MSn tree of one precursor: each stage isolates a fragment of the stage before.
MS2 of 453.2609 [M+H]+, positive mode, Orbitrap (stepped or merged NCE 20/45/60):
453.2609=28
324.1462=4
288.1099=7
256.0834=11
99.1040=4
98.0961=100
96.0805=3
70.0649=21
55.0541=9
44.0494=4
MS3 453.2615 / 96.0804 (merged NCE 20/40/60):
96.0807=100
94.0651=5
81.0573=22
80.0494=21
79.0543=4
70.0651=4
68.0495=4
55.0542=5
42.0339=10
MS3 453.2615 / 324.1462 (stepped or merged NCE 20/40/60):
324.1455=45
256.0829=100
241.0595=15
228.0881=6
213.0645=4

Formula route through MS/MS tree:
C24H33N6O3+, minus C18H23N5O3 gives C6H10N+
C24H33N6O3+, minus C7H15NO gives C17H18N5O2+
1. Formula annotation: C24H32N6O3
2. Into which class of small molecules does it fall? Imidazopyrimidines / Purines and purine derivatives
3. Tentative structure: COc1cc(OC2CCN(C)CC2)ccc1Nc1ncc2c(n1)n(C1CCCC1)c(=O)n2C
